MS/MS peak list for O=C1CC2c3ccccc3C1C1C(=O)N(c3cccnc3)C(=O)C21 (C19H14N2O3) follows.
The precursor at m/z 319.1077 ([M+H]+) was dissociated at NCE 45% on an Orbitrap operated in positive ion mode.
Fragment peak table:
- Strong (30-100%): 175.050
- Medium (5-30%): 319.107; 249.102; 155.049; 121.039; 291.113
- Weak (0-5%): 231.092
